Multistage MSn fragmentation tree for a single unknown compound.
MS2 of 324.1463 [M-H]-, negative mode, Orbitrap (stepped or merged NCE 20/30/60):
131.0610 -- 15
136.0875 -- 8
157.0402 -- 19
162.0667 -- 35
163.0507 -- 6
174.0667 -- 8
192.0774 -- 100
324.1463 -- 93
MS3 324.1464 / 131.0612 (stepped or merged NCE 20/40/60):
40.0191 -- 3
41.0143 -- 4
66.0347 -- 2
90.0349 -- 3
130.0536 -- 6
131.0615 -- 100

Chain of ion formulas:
C17H18N5O2-, minus C9H11N3O2 gives C8H7N2-
FORMULA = C17H19N5O2
SMILES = O=C(Cc1ccc2cn[nH]c2c1)Nc1cc(C2CCOCC2)[nH]n1
